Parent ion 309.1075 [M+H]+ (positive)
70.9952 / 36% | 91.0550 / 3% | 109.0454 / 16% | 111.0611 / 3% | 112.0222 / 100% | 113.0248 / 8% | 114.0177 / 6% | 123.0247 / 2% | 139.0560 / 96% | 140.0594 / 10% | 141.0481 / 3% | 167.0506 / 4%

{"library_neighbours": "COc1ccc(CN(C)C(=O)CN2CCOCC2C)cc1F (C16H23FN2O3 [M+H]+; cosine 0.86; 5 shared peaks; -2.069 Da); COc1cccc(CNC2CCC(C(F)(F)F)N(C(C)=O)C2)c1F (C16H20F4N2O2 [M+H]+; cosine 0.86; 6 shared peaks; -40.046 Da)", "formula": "C15H17FN2O2S", "diagnostic_ions": "109.0454 = fluorobenzyl", "smiles": "c1(F)ccc(C(C(=O)OC)N(C)Cc2csc(C)n2)cc1", "instrument": "Bruker timsTOF Pro 2", "collision_energy": "40 eV", "ccs": "167.5"}
